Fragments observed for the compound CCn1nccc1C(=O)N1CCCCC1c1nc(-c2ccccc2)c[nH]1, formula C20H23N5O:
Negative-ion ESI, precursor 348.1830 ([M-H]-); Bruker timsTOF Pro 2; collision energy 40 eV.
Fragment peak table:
tall, above 30% of base peak: 209.1087 [C14H13N2-] / 252.1147 [C15H14N3O-]. medium, 5-30%: 138.0664 [C6H8N3O-] / 182.0853 [C12H10N2-] / 193.0771 [C13H9N2-]. short, below 5%: 67.0304 [C3H3N2-] / 156.0684 [C10H8N2-] / 195.0924 [C13H11N2-].
